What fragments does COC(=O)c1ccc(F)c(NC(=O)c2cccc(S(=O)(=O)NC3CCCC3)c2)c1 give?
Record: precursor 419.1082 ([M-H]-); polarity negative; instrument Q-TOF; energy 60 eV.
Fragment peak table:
176.036 100 C9H6NO3-
212.018 57
240.013 50
267.079 34
271.031 31
117.022 29 C7H3NO-
239.060 26
180.045 23
63.962 22 O2S-
299.026 19
268.062 17
193.053 14
208.065 12
252.067 9 C15H10NO3-
64.970 4 HO2S-
193.057 4
CCS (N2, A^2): 203.0
